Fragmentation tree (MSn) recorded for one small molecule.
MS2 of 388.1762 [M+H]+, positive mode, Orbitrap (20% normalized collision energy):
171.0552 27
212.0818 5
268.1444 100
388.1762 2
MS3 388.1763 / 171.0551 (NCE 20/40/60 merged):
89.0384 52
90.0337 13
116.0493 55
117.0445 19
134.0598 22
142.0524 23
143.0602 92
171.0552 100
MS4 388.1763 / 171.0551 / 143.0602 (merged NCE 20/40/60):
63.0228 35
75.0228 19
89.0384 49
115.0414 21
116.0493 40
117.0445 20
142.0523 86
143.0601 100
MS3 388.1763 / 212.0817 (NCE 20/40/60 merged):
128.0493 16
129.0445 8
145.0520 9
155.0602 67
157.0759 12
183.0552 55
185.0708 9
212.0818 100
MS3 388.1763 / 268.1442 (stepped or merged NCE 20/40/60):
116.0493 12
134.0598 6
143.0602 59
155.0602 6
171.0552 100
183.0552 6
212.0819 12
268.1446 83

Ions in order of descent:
C22H22N5O2+, minus C12H15N3O gives C10H7N2O+, minus CO gives C9H7N2+
C22H22N5O2+, minus C10H12N2O gives C12H10N3O+
C22H22N5O2+, minus C6H4N2O gives C16H18N3O+
What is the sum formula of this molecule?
C22H21N5O2
SMILES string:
N#Cc1ccnc(OCC2CCCN(C(=O)c3cccc(-n4cccn4)c3)C2)c1
